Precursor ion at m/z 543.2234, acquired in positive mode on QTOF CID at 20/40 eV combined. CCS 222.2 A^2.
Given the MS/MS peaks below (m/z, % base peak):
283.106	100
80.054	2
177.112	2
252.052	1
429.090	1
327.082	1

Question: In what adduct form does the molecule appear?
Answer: [2M+Na]+
Question: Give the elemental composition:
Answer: C14H16N2O3
